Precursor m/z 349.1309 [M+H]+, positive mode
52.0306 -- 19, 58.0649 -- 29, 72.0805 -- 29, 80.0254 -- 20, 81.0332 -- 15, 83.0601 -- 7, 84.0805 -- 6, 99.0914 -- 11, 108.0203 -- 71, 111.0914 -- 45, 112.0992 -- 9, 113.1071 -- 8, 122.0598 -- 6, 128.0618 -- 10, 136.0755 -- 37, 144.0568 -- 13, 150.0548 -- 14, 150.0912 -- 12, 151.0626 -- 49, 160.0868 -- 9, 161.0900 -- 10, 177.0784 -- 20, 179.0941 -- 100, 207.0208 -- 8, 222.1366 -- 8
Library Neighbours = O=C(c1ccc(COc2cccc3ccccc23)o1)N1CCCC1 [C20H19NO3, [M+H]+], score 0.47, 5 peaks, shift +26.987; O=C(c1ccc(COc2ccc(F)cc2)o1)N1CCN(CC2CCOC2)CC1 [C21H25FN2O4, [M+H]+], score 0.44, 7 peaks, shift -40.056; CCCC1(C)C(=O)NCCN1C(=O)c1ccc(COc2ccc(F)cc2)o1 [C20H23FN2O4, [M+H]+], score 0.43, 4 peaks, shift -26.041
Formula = C18H21ClN2O3
Name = 1-{5-[(3-chlorophenoxy)methyl]-2-furoyl}-4-ethylpiperazine
Smiles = C(Oc1cccc(Cl)c1)c1ccc(C(=O)N2CCN(CC)CC2)o1
Instrument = Orbitrap ID-X
Collision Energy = NCE 60
